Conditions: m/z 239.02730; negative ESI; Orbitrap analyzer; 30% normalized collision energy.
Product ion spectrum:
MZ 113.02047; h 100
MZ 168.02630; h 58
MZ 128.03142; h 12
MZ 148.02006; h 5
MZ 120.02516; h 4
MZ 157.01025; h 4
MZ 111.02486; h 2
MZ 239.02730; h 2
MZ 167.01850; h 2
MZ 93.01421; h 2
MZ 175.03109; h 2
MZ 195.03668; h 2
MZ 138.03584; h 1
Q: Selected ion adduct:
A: [M-H]-
Q: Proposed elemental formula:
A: C10H6F2N2O3
Q: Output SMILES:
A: O=C(O)c1nn(-c2ccc(F)cc2F)cc1O
